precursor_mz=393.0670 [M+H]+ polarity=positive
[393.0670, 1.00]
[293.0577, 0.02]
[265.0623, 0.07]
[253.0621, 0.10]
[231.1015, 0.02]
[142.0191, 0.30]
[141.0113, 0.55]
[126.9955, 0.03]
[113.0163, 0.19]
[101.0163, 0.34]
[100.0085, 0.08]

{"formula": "C18H17ClN2O4S", "smiles": "CCCCc1cc(=O)oc2cc(OCC(=O)Nc3nccs3)c(Cl)cc12", "instrument": "Orbitrap ID-X", "collision_energy": "NCE 20"}
